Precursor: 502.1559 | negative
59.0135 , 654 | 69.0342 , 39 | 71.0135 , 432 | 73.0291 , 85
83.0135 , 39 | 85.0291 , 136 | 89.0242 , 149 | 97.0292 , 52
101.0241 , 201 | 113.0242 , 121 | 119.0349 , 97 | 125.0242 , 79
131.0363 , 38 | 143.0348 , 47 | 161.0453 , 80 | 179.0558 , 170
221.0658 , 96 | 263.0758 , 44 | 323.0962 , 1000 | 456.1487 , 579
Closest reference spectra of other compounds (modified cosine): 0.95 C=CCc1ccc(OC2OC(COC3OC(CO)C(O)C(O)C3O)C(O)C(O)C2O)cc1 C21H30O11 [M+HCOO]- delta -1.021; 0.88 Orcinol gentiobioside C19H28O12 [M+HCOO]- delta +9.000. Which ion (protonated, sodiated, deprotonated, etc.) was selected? [M+HCOO]-. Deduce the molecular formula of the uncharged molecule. C20H27NO11. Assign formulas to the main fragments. 456.1487 C20H26NO11-; 323.0962 C12H19O10-; 101.0241 C4H5O3-; 71.0135 C3H3O2-; 59.0135 C2H3O2-. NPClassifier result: Amino acids and Peptides; Amino acid glycosides; Cyanogenic glycosides. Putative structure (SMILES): N#CC(OC1OC(COC2OC(CO)C(O)C(O)C2O)C(O)C(O)C1O)c1ccccc1. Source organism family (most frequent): Rosaceae. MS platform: Orbitrap ID-X. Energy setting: NCE 15/20/60 merged.
